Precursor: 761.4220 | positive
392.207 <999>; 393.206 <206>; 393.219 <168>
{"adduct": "[2M+Na]+", "formula": "C20H27N5O2", "fragments": "392.207 C20H27N5NaO2+", "instrument": "Bruker timsTOF Pro 2", "collision_energy": "20 eV", "ccs": "277.7"}
